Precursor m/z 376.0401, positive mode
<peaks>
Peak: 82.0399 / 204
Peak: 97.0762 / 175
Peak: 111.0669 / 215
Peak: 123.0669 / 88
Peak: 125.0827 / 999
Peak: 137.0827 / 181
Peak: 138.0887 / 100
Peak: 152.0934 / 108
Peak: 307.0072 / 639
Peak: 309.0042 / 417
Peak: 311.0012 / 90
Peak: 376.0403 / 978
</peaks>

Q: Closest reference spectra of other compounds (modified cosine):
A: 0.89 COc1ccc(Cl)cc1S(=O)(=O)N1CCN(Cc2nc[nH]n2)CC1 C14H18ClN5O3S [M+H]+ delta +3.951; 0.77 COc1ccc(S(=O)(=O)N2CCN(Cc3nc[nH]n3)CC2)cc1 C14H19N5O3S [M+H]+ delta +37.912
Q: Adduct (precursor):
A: [M+H]+
Q: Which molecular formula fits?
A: C13H15Cl2N5O2S
Q: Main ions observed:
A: 307.0072 C11H13Cl2N2O2S+; 137.0827 C6H9N4+; 125.0827 C5H9N4+; 111.0669 C4H7N4+; 82.0399 C3H4N3+
Q: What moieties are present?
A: tertiary amine, sulfonamide, benzene ring, piperazine, aryl chloride
Q: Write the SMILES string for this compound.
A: O=S(=O)(c1cc(Cl)ccc1Cl)N1CCN(Cc2nc[nH]n2)CC1
Q: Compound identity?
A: 1-(2,5-dichlorobenzenesulfonyl)-4-[(1H-1,2,4-triazol-3-yl)methyl]piperazine
Q: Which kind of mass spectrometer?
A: Bruker timsTOF Pro 2
Q: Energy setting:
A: stepped 20/40/60 eV
Q: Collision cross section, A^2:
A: 184.4
